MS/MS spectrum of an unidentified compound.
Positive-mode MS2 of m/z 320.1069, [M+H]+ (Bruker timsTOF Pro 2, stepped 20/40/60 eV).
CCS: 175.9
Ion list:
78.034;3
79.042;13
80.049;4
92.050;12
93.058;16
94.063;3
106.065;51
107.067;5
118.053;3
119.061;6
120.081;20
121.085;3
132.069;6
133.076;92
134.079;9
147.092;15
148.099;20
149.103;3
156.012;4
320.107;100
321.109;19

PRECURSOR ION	C15H18N3O3S+
FORMULA	C15H17N3O3S
RDBE	9
GROUPS	methoxy, sulfonamide, pyridine
SMILES	O(C)c1ccc(S(=O)(=O)N(Cc2cccnc2)C2CC2)cn1
